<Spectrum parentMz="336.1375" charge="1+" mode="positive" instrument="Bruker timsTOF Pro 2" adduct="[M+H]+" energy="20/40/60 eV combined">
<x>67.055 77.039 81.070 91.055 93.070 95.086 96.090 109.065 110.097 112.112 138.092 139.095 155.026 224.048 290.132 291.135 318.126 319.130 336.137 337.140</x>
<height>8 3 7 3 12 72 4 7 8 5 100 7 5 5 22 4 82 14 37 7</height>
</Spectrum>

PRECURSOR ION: C18H23ClNO3+
FRAGMENTS: 318.126 C18H21ClNO2+, 138.092 C8H12NO+, 95.086 C7H11+
NEUTRAL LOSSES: H2O (water) to 318.126
FORMULA: C18H22ClNO3
RDBE: 8
SMILES: N1(C(=O)CC(C)(C(=O)O)c2ccc(Cl)cc2)CCC2CCCC21
